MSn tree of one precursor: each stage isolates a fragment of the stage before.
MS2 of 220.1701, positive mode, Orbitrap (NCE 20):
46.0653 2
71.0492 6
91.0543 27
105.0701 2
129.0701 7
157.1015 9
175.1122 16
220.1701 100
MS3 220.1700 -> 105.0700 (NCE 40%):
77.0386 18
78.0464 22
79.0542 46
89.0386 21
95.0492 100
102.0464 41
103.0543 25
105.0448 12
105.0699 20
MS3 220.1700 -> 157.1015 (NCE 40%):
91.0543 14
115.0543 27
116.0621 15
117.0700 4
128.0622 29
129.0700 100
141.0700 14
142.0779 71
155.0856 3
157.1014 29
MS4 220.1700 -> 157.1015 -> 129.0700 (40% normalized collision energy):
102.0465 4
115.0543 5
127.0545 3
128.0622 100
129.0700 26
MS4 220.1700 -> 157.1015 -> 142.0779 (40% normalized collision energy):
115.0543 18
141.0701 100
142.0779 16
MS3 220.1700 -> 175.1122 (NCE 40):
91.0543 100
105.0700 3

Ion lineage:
C14H22NO+ -(C6H13NO)-> C8H9+
C14H22NO+ -(C2H9NO)-> C12H13+ -(C2H4)-> C10H9+
C14H22NO+ -(C2H9NO)-> C12H13+ -(CH3)-> C11H10+
C14H22NO+ -(C2H7N)-> C12H15O+
{"adduct": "[M+H]+", "formula": "C14H21NO", "name": "Zylofuramine", "smiles": "CCNC(Cc1ccccc1)C1CCCO1"}
